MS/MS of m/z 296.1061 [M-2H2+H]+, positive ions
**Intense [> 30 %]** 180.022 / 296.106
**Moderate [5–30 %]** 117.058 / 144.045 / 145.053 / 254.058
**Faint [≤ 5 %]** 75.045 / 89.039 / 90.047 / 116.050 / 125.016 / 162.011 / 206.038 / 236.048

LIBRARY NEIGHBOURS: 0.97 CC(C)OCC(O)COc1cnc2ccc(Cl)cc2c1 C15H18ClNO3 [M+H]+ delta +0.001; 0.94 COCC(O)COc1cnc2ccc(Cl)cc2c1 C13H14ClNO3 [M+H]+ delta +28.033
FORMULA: C13H21N3O3S
SMILES: Cc1ncc(CN(C)C(=O)NCC2CCC(CO)O2)s1
INSTRUMENT: Bruker timsTOF Pro 2
COLLISION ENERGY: stepped 20/40/60 eV
CCS: 172.9
